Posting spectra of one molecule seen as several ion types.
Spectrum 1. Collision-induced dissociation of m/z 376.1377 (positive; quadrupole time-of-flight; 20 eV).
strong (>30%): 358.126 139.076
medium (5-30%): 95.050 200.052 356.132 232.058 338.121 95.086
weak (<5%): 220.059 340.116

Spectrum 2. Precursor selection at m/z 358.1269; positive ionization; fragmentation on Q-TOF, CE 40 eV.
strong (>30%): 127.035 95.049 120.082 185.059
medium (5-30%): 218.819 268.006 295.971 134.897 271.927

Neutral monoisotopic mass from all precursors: 375.1304 from 376.1377 as [M+H]+; 375.1302 from 358.1269 as [M+H-H2O]+.
1. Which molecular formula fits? C17H20F3NO5
2. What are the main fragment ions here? from the [M+H-H2O]+ precursor, 127.035 C7H5F2+; 95.049 C6H7O+
3. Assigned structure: O=C(COc1ccccc1C(F)(F)F)NCC(C(=O)O)C1CCOCC1
